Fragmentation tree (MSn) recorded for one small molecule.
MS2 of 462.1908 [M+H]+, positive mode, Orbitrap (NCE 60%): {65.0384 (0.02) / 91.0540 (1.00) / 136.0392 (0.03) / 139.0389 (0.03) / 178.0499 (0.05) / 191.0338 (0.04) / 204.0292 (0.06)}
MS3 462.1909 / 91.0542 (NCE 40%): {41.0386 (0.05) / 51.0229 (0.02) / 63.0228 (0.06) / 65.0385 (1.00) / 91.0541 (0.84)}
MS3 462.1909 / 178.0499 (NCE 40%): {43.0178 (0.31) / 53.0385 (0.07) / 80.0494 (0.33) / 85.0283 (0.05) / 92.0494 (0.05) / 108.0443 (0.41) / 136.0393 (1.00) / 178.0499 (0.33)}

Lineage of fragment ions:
C27H28NO6+, minus C20H21NO6 gives C7H7+
C27H28NO6+, minus C18H20O3 gives C9H8NO3+
1. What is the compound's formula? C27H27NO6
2. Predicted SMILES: CCCCOc1ccccc1C1C(C(=O)OCc2ccccc2)=C(N)Oc2cc(C)oc(=O)c21
